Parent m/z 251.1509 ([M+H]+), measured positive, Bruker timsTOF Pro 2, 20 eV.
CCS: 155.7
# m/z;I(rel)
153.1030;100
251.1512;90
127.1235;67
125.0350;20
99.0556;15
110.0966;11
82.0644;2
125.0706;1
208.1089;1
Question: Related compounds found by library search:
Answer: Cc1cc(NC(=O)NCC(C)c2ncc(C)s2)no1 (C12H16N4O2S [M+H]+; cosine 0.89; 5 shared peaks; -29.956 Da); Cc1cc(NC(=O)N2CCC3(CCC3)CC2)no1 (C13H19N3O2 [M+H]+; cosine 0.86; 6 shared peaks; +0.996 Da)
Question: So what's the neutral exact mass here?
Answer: 250.1430
Question: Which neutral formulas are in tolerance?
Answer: C12H18N4O2 (+2.6 ppm), C11H23ClN2O2 (-4.7 ppm), C7H19ClN8 (+6.0 ppm), C11H22O6 (+7.9 ppm); 7 CHNOPSFCl formulas within 10 ppm
Question: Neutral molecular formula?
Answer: C12H18N4O2
Question: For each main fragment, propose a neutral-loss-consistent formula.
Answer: 153.1030 C8H13N2O+, 127.1235 C7H15N2+, 125.0350 C5H5N2O2+
Question: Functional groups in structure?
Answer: tertiary amine; urea; pyrrolidine
Question: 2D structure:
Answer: N1(C2CC2)CCC(NC(=O)Nc2cc(C)on2)C1
